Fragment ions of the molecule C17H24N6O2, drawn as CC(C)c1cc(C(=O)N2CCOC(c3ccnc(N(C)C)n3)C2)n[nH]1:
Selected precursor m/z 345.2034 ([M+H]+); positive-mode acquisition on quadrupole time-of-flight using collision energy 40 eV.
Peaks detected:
SMALL PEAKS, up to 5%: 122.0475 | MID-SIZE PEAKS, 5 to 30%: 209.1404, 166.0978, 138.1031, 274.1672 | BIG PEAKS, over 30%: 137.0712, 180.1134, 136.0874
CCS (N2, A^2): 180.3
